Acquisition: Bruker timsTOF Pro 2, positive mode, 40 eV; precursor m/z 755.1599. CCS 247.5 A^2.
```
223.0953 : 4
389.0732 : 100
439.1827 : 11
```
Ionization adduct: [2M+Na]+. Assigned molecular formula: C14H17F3N2O4S.
